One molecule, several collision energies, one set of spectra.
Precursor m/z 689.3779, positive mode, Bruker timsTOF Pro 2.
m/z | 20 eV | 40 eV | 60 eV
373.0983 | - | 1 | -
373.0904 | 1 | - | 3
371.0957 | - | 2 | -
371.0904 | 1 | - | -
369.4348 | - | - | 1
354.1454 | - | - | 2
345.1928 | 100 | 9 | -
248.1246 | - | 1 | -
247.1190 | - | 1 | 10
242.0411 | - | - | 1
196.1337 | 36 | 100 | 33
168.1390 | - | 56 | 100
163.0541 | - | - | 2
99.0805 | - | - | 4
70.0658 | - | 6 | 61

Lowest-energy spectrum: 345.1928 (C18H25N4O3+) on top. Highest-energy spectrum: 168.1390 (C10H18NO+) on top.
1. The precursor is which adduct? [2M+H]+
2. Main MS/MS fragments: 345.1928 C18H25N4O3+, 196.1337 C11H18NO2+, 168.1390 C10H18NO+, 70.0658 C4H8N+
3. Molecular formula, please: C18H24N4O3
4. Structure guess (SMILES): CC(C)(C)CC(=O)N1CCCC1C(=O)Nc1ccc2[nH]c(=O)[nH]c2c1
